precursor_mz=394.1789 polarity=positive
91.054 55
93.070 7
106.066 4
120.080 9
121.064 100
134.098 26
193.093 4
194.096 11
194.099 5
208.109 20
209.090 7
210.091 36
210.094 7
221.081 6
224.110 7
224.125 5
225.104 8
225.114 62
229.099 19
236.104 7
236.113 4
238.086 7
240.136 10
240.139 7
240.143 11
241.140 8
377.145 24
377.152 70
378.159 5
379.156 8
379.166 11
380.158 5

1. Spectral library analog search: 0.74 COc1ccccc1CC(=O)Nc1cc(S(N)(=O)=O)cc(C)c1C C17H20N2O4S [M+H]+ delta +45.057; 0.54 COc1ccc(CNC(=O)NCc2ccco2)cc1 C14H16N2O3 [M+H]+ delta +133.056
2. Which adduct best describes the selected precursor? [M+NH4]+
3. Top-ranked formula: C19H24N2O4S
4. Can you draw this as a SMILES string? COc1ccccc1CC(=O)Nc1cc(S(=O)(=O)N(C)C)cc(C)c1C
5. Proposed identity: N-[5-(dimethylsulfamoyl)-2,3-dimethylphenyl]-2-(2-methoxyphenyl)acetamide
6. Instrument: Bruker timsTOF Pro 2
7. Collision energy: stepped 20/40/60 eV
8. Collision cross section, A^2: 282.0
